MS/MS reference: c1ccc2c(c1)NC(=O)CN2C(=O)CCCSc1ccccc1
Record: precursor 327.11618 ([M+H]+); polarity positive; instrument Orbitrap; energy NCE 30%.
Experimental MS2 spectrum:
179.05250:999[C10H11OS+] 217.09749:661[C12H13N2O2+] 151.05747:279[C9H11S+] 69.03312:214[C4H5O+] 137.04175:170[C8H9S+] 216.04843:111[C12H10NOS+] 123.02604:82[C7H7S+] 94.06481:79[C6H8N+]
